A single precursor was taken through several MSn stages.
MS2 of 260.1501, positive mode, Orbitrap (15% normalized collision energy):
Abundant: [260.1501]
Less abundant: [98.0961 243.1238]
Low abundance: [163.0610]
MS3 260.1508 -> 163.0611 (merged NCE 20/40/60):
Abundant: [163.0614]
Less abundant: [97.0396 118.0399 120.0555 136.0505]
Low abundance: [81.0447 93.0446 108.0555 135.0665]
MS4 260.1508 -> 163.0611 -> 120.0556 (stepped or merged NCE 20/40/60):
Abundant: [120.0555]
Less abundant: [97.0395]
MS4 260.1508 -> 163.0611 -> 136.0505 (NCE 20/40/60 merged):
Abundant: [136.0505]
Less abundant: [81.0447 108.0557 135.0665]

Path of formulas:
C13H18N5O+ -(C6H11N)-> C7H7N4O+ -(CHNO)-> C6H6N3+
C13H18N5O+ -(C6H11N)-> C7H7N4O+ -(CHN)-> C6H6N3O+
1. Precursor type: [M+H]+
2. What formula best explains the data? C13H17N5O
3. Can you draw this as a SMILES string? CC1NCCCC1NC(=O)c1cnc2nccn2c1
4. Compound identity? rac-N-[(2R,3R)-2-methylpiperidin-3-yl]imidazo[1,2-a]pyrimidine-6-carboxamide
